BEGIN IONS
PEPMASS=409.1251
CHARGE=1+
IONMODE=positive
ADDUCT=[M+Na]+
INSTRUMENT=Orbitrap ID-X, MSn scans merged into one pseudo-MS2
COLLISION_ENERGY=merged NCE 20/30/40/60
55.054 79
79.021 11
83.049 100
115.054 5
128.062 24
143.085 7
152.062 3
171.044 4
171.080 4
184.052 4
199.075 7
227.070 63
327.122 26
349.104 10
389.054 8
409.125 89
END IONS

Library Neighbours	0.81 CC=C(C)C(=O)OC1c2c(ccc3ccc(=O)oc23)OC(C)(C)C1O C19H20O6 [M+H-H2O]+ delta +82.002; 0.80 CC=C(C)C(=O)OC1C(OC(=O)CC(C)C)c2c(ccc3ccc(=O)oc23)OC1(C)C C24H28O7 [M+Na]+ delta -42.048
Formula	C21H22O7
Class	Pyranocoumarins
Name	DL-Praeruptorin A
Smiles	CC=C(C)C(=O)OC1C(OC(C)=O)c2c(ccc3ccc(=O)oc23)OC1(C)C
Main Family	Apiaceae
